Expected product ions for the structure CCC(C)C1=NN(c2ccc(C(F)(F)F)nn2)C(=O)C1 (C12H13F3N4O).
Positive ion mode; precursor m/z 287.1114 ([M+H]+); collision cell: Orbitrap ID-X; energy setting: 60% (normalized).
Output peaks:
m/z 57.0697 = 41 "C4H9+" | 68.0129 = 35 | 116.0305 = 39 | 142.0098 = 51 | 144.0367 = 38 | 164.0431 = 56 | 189.0384 = 52 | 190.0224 = 100.
